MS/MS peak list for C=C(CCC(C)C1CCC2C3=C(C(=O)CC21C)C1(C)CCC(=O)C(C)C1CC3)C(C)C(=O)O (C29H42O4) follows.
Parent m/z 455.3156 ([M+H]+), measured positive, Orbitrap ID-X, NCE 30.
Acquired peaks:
205.1223 ... 1000 C13H17O2+
297.1854 ... 162 C20H25O2+
161.1319 ... 97 C12H17+
159.1165 ... 83 C12H15+
121.1008 ... 67 C9H13+
409.3092 ... 60 C28H41O2+
455.3149 ... 52 C29H43O4+
